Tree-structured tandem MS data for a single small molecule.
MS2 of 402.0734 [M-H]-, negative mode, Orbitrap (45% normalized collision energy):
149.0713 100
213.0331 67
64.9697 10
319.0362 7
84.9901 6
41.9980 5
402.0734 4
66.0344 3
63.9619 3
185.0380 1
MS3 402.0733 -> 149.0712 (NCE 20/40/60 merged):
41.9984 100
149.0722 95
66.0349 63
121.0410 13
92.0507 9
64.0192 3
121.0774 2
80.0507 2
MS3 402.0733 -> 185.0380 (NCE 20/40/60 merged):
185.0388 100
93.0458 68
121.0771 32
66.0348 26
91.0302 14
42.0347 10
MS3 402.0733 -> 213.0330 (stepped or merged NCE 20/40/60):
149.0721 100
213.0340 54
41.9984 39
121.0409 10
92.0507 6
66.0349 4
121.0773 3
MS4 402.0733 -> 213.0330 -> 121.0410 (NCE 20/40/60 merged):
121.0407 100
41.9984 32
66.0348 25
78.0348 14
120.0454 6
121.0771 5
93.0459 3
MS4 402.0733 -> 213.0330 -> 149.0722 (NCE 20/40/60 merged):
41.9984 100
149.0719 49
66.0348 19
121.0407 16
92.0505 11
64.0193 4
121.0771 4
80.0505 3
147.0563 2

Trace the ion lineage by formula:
C16H15F3N3O4S- -(C8H6F3NO3S)-> C8H9N2O-
C16H15F3N3O4S- -(C8H6F3NO)-> C8H9N2O3S- -(C2H4O2S)-> C6H5N2O-
C16H15F3N3O4S- -(C8H6F3NO)-> C8H9N2O3S- -(O2S)-> C8H9N2O-
- Formula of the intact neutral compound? C16H16F3N3O4S
- Known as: 1-OXO-N-{[4-(TRIFLUOROMETHOXY)PHENYL]METHYL}-1H,2H,3H,4H,5H-PYRROLO[1,2-A][1,4]DIAZEPINE-8-SULFONAMIDE
- Compound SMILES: O=C1NCCCn2cc(S(=O)(=O)NCc3ccc(OC(F)(F)F)cc3)cc21
